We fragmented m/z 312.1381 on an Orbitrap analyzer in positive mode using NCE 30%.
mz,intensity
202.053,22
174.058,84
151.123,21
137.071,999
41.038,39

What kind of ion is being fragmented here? [M+H]+. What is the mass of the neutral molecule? 311.1304. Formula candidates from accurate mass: C12H15F2N7O (+0.7 ppm), C14H21N3O3S (+1.5 ppm), C13H23ClFNO4 (+2.8 ppm), C12H23FNO5P (+3.3 ppm), C19H18FNO2 (-4.3 ppm); 20 CHNOPSFCl formulas within 5 ppm. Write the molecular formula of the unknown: C14H21N3O3S. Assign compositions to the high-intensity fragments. 174.058 C7H12NO2S+; 137.071 C7H9N2O+; 41.038 C3H5+. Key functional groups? amide, sulfone, pyrazole. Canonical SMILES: Cc1nn(C)c(C)c1C(=O)N(CC=C)C1CCS(=O)(=O)C1.
